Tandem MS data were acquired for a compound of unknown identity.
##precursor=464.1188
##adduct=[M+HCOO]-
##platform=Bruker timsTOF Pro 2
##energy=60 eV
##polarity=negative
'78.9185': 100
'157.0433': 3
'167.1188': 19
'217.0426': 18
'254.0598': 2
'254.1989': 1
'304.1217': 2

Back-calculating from [M+HCOO]-, 464.1188 - 44.9982 yields a neutral mass of 419.1206 Da.
Allowing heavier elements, C20H26BrN3O2 fits at -0.6 ppm (RDBE 9).
Fragments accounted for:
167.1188 C9H15N2O-, loss of C12H12BrNO3
78.9185 Br-, loss of C21H27N3O4; bromide
Likely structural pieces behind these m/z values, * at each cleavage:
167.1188 *NC1CCN(C(=O)C2CC2)CC1
Output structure O=C(NCC1(c2cccc(Br)c2)CC1)NC1CCN(C(=O)C2CC2)CC1, formula C20H26BrN3O2.
